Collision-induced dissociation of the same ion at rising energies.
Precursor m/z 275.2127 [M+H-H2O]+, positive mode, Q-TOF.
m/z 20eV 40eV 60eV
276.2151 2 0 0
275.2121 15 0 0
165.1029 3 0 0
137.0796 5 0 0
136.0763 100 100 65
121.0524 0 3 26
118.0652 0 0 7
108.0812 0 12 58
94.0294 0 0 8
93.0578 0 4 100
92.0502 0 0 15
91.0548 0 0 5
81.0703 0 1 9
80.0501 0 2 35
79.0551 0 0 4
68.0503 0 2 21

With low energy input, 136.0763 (C8H10NO+) is the prominent product ion; with high energy input, 93.0578 (C6H7N+) is.
MS2 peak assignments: 136.0763 C8H10NO+; 121.0524 C7H7NO+; 108.0812 C7H10N+; 93.0578 C6H7N+; 92.0502 C6H6N+; 80.0501 C5H6N+; 68.0503 C4H6N+
Write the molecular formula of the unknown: C17H28N2O2
SMILES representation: CC(C)c1[nH]ccc1C(=O)NCC(C)(C)C1(O)CCCC1
